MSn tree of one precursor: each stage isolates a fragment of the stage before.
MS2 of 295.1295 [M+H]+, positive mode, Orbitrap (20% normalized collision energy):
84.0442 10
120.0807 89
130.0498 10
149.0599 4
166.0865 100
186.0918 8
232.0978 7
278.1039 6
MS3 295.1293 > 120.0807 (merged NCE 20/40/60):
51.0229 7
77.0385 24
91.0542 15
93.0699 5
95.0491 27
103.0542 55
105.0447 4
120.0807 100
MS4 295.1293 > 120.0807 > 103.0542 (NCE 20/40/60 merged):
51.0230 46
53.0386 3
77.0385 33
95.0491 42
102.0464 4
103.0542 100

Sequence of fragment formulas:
C14H19N2O5+ -(C6H9NO5)-> C8H10N+ -(H3N)-> C8H7+
FORMULA	C14H18N2O5
SMILES	NC(CCC(=O)NC(Cc1ccccc1)C(=O)O)C(=O)O
NAME	H-gamma-glu-phe-oh
MAIN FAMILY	Amaryllidaceae
